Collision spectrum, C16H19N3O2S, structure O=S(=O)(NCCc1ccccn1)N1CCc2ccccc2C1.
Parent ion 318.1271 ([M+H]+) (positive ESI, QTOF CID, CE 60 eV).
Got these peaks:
m/e  I(rel) [%]  assignment
77.0396  4  C6H5+
78.0350  24  C5H4N+
79.0552  3  C6H7+
91.0550  2  C7H7+
92.0505  23  C6H6N+
93.0583  82  C6H7N+
104.0507  3  C7H6N+
105.0707  9  C8H9+
106.0661  100  C7H8N+
115.0555  5  C9H7+
117.0583  8  C8H7N+
117.0707  5  C9H9+
119.0617  4  C7H7N2+
119.0736  4  C8H9N+
121.0770  48  C7H9N2+
130.0652  3  C9H8N+
132.0814  4  C9H10N+
134.0971  17  C9H12N+
185.0380  5  C7H9N2O2S+
CCS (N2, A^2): 172.0
